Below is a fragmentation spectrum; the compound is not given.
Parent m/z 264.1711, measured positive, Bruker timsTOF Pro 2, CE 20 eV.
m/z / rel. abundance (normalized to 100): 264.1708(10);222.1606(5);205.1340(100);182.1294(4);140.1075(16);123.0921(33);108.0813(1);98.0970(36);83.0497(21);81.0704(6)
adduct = [M+H]+
fragments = 205.1340 C12H17N2O+, 140.1075 C8H14NO+, 123.0921 C7H11N2+, 98.0970 C6H12N+, 83.0497 C5H7O+
formula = C14H21N3O2
rdbe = 6
smiles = CC(=O)NC1(c2noc(C3CC3C)n2)CCCCC1
name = N-{1-[5-(2-methylcyclopropyl)-1,2,4-oxadiazol-3-yl]cyclohexyl}acetamide
